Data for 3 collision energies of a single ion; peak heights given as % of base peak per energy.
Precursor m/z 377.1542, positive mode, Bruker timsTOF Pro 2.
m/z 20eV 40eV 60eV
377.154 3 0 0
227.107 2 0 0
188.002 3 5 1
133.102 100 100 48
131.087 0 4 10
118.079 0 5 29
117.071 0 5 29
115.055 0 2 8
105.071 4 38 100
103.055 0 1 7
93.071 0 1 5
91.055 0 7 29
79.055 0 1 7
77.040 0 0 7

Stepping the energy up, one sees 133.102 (C10H13+) lose its lead to 105.071 (C8H9+).
PRECURSOR_TYPE: [M+H]+. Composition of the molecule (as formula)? C19H24N2O4S. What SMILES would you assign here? CNS(=O)(=O)c1cc(C(=O)N(Cc2ccc(C(C)C)cc2)C2CC2)co1.
